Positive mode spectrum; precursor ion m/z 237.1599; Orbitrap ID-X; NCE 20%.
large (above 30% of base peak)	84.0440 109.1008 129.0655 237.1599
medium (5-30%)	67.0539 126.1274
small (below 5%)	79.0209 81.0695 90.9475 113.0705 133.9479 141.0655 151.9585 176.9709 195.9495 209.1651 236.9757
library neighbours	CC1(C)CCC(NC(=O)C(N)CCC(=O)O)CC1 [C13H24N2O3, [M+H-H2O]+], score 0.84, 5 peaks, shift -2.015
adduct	[M+H-H2O]+
neutral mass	254.1630
formula	C13H22N2O3
fragments	129.0655 C5H9N2O2+; 109.1008 C8H13+; 84.0440 C4H6NO+
groups	amide, lactam, alcohol
smiles	CC1CCCC(O)(CNC(=O)C2CCC(=O)N2)C1
